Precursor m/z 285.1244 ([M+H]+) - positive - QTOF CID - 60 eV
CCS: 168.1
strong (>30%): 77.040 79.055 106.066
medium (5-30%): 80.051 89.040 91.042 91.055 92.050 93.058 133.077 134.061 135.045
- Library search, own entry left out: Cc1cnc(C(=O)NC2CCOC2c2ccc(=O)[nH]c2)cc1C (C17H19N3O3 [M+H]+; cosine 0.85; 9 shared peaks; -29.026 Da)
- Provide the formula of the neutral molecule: C16H16N2O3
- Assign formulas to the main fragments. 135.045 C8H7O2+, 134.061 C8H8NO+, 133.077 C8H9N2+, 106.066 C7H8N+, 91.042 C6H5N+, 89.040 C7H5+, 79.055 C6H7+, 77.040 C6H5+
- Are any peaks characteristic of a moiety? 91.055 = benzyl/tropylium, 77.040 = phenyl
- What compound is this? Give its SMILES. Cc1ccc(C(=O)NCc2cccc(C(=O)O)c2)c(C)n1
